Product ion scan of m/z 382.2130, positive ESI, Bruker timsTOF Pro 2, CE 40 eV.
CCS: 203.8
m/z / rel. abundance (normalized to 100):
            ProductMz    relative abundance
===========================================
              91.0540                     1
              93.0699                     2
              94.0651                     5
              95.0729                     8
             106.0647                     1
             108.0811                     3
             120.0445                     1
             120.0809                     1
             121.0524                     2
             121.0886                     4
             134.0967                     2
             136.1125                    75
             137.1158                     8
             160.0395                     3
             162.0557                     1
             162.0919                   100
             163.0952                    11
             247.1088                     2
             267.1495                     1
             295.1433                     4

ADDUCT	[M+H]+
NEUTRAL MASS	381.2052
FORMULA	C22H27N3O3
FRAGMENTS	295.1433 C18H19N2O2+; 162.0919 C10H12NO+; 160.0395 C9H6NO2+; 136.1125 C9H14N+; 121.0886 C8H11N+; 95.0729 C6H9N+; 94.0651 C6H8N+
SMILES	Cc1c(NC(=O)c2cc(C)n(C3CC3)c2C)cccc1C(=O)N1CCOCC1
